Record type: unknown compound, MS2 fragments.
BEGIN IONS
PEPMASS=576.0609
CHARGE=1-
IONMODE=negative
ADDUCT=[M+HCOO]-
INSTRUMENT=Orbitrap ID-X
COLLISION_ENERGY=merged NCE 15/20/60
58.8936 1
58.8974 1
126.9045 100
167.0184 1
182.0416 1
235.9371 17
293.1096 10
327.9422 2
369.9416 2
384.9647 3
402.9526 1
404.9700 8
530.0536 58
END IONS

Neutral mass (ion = [M+HCOO]-): 576.0609 - 44.9982 = 531.0627 Da.
The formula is C21H21F3IN3O2 (-0.7 ppm, RDBE 11).
My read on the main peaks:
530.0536 C21H20F3IN3O2-, loss of formic acid from the adduct (CH2O2)
235.9371 C6H4FIN-, loss of C16H18F2N2O4
126.9045 I-, loss of C22H22F3N3O4; iodide
Interpreted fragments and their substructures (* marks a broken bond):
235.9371 *Nc1ccc(I)cc1F
So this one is Cobimetinib, C21H21F3IN3O2, with SMILES O=C(c1ccc(F)c(F)c1Nc1ccc(I)cc1F)N1CC(O)(C2CCCCN2)C1.
Based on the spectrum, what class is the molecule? Benzenoids > Benzene and substituted derivatives > Benzoic acids and derivatives
